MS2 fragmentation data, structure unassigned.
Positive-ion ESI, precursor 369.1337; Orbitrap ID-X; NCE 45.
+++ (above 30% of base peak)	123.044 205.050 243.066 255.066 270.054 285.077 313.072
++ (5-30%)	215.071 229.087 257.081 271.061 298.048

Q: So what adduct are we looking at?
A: [M+H]+
Q: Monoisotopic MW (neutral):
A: 368.1260
Q: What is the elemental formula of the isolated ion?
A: C21H21O6+
Q: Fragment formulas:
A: 313.072 C17H13O6+; 285.077 C16H13O5+; 270.054 C15H10O5+; 243.066 C14H11O4+; 205.050 C11H9O4+
Q: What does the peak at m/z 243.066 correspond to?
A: C14H11O4+
Q: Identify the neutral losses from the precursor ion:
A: C4H8 (butene) to 313.072
Q: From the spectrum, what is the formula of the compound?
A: C21H20O6
Q: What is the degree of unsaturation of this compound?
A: 12
Q: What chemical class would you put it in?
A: Isoflavonoids / Hydroxyisoflavonoids
Q: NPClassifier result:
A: Shikimates and Phenylpropanoids; Coumarins; Simple coumarins
Q: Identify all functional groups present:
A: phenol; methoxy; benzene ring; prenyl
Q: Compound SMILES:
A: COc1c(CC=C(C)C)c(O)cc2oc(=O)c(-c3ccc(O)cc3O)cc12
Q: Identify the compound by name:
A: Glycycoumarin
Q: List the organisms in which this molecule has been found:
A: Glycyrrhiza uralensis, Glycyrrhiza glabra and 2 more
